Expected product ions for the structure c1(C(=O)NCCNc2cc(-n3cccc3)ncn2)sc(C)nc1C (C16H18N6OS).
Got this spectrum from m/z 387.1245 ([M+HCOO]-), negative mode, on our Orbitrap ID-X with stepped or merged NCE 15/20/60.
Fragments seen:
(41.998 30) "CNO-"
(44.998 3)
(70.995 19)
(112.022 6) "C5H6NS-"
(159.067 9)
(228.088 25) "C11H10N5O-"
(341.118 100) "C16H17N6OS-"
